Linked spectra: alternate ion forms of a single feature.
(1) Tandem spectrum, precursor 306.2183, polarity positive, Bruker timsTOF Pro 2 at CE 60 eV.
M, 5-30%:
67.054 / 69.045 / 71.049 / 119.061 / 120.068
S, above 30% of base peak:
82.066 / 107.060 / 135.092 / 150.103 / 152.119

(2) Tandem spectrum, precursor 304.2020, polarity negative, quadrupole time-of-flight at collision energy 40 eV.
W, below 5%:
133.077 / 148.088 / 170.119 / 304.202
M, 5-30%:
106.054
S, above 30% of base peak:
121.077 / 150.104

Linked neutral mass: 305.2110 from 306.2183 as [M+H]+, 305.2093 from 304.2020 as [M-H]-
- Composition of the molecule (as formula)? C17H27N3O2
- Label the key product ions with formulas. from the [M+H]+ precursor, 152.119 C8H14N3+; 150.103 C8H12N3+; 135.092 C8H11N2+; 107.060 C6H7N2+; 82.066 C5H8N+
- Structure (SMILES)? CC(C)C1OCCCC1C(=O)N1CCC(c2ncc[nH]2)CC1
